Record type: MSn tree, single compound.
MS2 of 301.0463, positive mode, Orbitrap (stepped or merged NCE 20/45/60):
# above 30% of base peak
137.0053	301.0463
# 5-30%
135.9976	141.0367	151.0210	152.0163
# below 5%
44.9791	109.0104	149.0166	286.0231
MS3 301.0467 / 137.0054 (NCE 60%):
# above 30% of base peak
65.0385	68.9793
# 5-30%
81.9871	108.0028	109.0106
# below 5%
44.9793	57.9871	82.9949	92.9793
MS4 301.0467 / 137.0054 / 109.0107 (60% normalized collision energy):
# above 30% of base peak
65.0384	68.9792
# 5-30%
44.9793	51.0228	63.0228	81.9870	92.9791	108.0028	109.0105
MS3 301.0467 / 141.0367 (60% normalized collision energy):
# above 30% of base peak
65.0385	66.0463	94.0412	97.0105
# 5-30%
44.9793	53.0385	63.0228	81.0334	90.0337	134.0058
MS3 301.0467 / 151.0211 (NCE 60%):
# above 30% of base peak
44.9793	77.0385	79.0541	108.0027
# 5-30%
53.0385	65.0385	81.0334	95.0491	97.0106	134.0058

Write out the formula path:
C15H13N2OS2+, minus C8H8N2S gives C7H5OS+, minus CO gives C6H5S+
C15H13N2OS2+, minus C7H6N2S gives C8H7OS+
{"adduct": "[M+H]+", "formula": "C15H12N2OS2", "smiles": "CSc1cccc(C(=O)Nc2ccc3scnc3c2)c1"}
